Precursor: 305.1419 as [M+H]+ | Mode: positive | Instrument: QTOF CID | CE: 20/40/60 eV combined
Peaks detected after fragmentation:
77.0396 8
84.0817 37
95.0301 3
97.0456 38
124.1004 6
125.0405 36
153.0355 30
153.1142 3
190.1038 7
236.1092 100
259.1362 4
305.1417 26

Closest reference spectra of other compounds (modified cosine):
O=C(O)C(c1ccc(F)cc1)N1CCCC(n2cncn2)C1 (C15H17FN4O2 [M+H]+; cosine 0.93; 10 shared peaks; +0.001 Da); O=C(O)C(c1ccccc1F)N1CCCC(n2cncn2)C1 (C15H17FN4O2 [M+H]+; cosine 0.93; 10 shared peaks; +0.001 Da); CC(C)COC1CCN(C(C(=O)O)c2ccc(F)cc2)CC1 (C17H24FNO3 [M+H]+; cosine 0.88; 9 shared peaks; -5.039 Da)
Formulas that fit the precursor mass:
C15H17FN4O2 (+3.5 ppm), C10H17F5N4O (+7.8 ppm), C18H24S2 (+8.8 ppm), C10H20N6O3S (+9.4 ppm), C20H17FN2 (-9.7 ppm); 35 CHNOPSFCl formulas within 10 ppm
MolecularFormula:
C15H17FN4O2
Exercise: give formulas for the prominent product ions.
236.1092 C13H15FNO2+; 97.0456 C6H6F+; 84.0817 C5H10N+
Indicative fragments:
84.0817 = tetrahydropyridinium (piperidine type)
Annotation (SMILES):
O=C(O)C(c1ccc(F)cc1)N1CCCC(n2ccnn2)C1
